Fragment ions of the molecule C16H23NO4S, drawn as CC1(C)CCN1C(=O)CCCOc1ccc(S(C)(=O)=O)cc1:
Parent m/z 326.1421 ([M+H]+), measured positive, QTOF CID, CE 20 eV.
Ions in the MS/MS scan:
86.0610 | 5 / 98.0609 | 2 / 125.0969 | 4 / 154.1233 | 4 / 162.0683 | 3 / 173.0276 | 10 / 241.0534 | 100 / 258.0801 | 5 / 270.0804 | 15 / 326.1432 | 19
